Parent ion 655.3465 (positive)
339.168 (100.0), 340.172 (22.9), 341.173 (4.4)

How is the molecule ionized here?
[2M+Na]+
Anyone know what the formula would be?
C18H24N2O3
Which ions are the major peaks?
339.168 C18H24N2NaO3+
RDB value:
8
Instrument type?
Bruker timsTOF Pro 2
Energy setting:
40 eV
Collision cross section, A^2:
254.4
